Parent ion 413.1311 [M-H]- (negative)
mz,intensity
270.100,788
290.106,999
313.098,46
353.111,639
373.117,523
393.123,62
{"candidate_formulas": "C17H20F6N2O3 (+1.4 ppm), C17H29ClF2N2OS2 (+1.4 ppm), C16H25ClF6O3 (-3.1 ppm), C19H20FN6O2P (+3.5 ppm), C16H25ClF2N2O6 (+3.5 ppm); 88 CHNOPSFCl formulas within 5 ppm", "formula": "C17H20F6N2O3", "fragments": "393.123 C17H18F5N2O3-; 373.117 C17H17F4N2O3-; 353.111 C17H16F3N2O3-", "name": "flecainide", "smiles": "O=C(NCC1CCCCN1)c1cc(OCC(F)(F)F)ccc1OCC(F)(F)F", "instrument": "Orbitrap ID-X", "collision_energy": "15% (normalized)"}
